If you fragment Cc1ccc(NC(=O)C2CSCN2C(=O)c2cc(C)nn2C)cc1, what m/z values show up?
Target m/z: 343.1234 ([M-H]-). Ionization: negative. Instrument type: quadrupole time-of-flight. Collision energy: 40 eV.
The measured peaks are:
84.976 100
95.062 25
106.067 48
107.062 4
134.072 13
155.029 10
164.084 20
178.062 18
182.040 16
192.049 100
201.066 3
228.115 7
